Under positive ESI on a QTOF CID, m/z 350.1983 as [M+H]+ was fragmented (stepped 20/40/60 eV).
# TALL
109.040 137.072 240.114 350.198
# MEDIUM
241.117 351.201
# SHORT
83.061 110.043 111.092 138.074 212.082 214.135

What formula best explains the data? C20H23N5O. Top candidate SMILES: CCn1nc(C)cc1C(=O)Nc1c(C)c(C2CC2)nn1-c1ccccc1.
